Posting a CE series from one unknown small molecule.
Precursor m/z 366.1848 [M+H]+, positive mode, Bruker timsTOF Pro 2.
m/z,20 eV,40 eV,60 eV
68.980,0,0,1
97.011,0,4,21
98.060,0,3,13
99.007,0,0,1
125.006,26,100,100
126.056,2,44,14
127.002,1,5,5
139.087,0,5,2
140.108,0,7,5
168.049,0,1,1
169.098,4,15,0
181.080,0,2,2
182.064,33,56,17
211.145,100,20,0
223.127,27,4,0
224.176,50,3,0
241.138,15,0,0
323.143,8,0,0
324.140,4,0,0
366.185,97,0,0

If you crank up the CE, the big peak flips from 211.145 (C11H19N2O2+) to 125.006 (C6H5OS+).
Give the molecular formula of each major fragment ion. 241.138 C12H21N2OS+; 224.176 C12H22N3O+; 223.127 C12H19N2S+; 211.145 C11H19N2O2+; 182.064 C9H12NOS+; 169.098 C8H13N2O2+; 126.056 C6H8NO2+; 125.006 C6H5OS+. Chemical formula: C18H27N3O3S. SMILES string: Cc1cscc1C(=O)N(C)CCN(C(=O)C1CC(=O)N(C)C1)C(C)C.
